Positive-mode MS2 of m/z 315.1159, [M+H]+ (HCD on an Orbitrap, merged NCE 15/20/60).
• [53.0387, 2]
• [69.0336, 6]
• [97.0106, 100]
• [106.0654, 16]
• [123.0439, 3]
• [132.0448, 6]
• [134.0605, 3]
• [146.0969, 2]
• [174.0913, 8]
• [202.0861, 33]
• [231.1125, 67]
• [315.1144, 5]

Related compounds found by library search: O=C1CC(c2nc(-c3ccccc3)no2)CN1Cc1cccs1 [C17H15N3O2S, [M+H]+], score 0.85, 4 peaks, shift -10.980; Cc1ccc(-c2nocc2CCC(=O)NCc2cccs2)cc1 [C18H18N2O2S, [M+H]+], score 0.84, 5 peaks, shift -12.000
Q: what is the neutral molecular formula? C17H18N2O2S
Structure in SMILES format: O=C(Cc1ccc(NC(=O)C2CC2)cc1)NCc1cccs1
